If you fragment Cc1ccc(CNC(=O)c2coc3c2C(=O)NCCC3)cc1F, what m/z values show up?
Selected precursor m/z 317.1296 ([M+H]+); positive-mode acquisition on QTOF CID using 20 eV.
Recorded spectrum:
Big peaks (> 30 %): [123.061 / 178.050 / 317.131]
Mid-size peaks (5–30 %): [195.077]
Small peaks (≤ 5 %): [274.124 / 299.120 / 300.104]
CCS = 176.8
